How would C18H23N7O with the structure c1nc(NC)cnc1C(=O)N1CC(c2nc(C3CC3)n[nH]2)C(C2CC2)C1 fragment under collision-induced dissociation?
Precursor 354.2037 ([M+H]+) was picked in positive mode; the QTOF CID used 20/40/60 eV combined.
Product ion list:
msms:
  66.0221: 3  # C3H2N2+
  81.0454: 49  # C4H5N2+
  108.0561: 30  # C5H6N3+
  136.0510: 68  # C6H6N3O+
  190.1345: 8  # C11H16N3+
  219.1608: 19  # C12H19N4+
  354.2047: 100  # C18H24N7O+
Collision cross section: 190.2
